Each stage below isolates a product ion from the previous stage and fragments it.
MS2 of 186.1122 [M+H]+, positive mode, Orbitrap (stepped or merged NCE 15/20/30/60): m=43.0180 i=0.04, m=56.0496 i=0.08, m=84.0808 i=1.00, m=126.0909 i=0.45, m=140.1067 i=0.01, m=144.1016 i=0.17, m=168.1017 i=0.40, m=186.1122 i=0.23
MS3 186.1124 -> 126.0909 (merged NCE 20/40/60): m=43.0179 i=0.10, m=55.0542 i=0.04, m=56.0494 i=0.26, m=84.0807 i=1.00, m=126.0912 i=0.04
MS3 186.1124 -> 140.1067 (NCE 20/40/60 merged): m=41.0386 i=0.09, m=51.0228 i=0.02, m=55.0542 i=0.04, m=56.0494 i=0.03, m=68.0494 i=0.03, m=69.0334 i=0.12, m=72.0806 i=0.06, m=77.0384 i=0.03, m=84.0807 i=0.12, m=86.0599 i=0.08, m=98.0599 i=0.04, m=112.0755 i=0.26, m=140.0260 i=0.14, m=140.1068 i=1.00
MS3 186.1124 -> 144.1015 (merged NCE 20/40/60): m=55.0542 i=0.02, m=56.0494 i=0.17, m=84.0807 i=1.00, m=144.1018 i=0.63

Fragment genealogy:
C9H16NO3+ -(C2H4O2)-> C7H12NO+
C9H16NO3+ -(CH2O2)-> C8H14NO+
C9H16NO3+ -(C2H2O)-> C7H14NO2+
Question: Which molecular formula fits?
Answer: C9H15NO3
Question: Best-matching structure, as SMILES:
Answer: CC(=O)N1CCCCC1CC(=O)O
Question: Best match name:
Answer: 1-Acetyl-2-piperidineacetic Acid
